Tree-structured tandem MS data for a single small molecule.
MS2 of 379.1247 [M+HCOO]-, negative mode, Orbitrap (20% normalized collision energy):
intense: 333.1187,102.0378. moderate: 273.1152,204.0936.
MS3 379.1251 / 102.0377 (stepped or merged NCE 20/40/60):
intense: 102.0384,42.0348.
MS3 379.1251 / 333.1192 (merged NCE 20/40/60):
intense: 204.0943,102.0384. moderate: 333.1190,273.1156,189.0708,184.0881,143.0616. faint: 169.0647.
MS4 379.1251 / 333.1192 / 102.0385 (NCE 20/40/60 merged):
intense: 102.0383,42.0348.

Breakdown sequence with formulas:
C17H20FN4O3S-, minus C13H12FN3O3 gives C4H8NS-
C17H20FN4O3S-, minus CH2O2 gives C16H18FN4OS-, minus C12H10FN3O gives C4H8NS-
Question: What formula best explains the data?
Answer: C16H19FN4OS
Question: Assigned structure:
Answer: C1CSCCN1C(=O)Nc1ccc(-n2nc(C)cc2C)c(F)c1
